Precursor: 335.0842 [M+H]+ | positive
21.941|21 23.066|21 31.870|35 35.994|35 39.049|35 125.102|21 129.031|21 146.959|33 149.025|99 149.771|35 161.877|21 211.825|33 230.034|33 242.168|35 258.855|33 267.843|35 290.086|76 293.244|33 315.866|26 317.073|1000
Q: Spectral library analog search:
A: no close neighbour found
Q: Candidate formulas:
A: C17H16FO4P (-0.3 ppm), C16H12F2N2O4 (+1.2 ppm), C11H10N8O5 (-1.5 ppm), C14H17F2O5P (-3.7 ppm), C16H16Cl2N4 (+5.2 ppm); 100 CHNOPSFCl formulas within 10 ppm
Q: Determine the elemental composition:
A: C16H12F2N2O4
Q: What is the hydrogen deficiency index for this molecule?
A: 11
Q: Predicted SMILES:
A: CC(=O)Nc1cc(NC(=O)c2cccc(C(=O)O)c2)c(F)cc1F
Q: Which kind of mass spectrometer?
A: Bruker timsTOF Pro 2
Q: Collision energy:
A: 20 eV
Q: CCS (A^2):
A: 194.1
